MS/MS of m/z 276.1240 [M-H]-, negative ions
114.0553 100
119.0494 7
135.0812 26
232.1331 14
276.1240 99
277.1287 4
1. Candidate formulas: C15H19NO4 (-0.5 ppm), C8H19N7O2S (-2.9 ppm), C9H20N5O3P (+3.2 ppm), C8H16F5N5 (-4.7 ppm); 16 CHNOPSFCl formulas within 10 ppm
2. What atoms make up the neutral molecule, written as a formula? C15H19NO4
3. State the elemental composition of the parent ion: C15H18NO4-
4. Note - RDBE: 7
5. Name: 1-[2-(3-methoxyphenyl)propanoyl]pyrrolidine-3-carboxylic acid
6. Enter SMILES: COc1cccc(C(C)C(=O)N2CCC(C(=O)O)C2)c1
7. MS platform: Bruker timsTOF Pro 2
8. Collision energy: stepped 20/40/60 eV
9. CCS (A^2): 177.5
